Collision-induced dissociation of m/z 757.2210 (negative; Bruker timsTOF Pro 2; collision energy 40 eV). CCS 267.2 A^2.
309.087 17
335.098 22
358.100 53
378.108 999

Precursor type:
[2M-H]-
Elemental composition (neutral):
C18H16F3N3O3
